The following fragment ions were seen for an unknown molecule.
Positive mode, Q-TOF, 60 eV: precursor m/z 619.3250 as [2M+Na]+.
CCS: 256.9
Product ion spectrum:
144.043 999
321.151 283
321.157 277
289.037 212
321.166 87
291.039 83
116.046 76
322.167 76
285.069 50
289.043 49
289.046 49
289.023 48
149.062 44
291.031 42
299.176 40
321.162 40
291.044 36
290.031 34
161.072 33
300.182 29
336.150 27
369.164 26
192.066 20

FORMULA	C18H22N2O2
SMILES	O=C(NCC1CCOC2(CCC2)C1)c1cc2ccccn2c1
